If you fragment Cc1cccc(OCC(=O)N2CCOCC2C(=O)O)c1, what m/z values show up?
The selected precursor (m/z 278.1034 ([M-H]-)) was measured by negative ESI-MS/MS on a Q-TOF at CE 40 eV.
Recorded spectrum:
107.050  100, 121.065  10, 165.056  7
